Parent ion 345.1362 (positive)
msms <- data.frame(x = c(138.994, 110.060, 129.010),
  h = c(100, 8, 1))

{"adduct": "[M+H]+", "neutral_mass": "344.1292", "formula": "C19H21ClN2O2", "fragments": "138.994 C7H4ClO+; 110.060 C6H8NO+", "smiles": "Cc1cccnc1OCC1CCN(C(=O)c2ccccc2Cl)CC1", "instrument": "Orbitrap ID-X", "collision_energy": "60% (normalized)"}
